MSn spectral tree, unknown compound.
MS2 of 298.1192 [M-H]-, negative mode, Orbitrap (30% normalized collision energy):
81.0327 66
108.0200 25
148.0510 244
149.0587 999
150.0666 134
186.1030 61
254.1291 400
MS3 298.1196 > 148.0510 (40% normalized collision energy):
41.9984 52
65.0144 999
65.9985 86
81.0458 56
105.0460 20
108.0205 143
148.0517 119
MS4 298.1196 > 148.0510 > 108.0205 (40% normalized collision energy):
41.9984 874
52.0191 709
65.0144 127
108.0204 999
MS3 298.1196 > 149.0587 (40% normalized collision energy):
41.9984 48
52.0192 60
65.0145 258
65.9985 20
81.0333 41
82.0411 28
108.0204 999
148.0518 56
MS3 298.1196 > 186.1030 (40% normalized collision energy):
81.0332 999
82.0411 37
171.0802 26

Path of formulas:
C16H16N3O3- -(C9H10O2)-> C7H6N3O- -(C3H4)-> C4H2N3O-
C16H16N3O3- -(C9H9O2)-> C7H7N3O-
C16H16N3O3- -(C5H4O3)-> C11H12N3-
{"formula": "C16H17N3O3", "smiles": "CC(c1ccccc1)n1ccc(NC(=O)C2(C(=O)O)CC2)n1"}
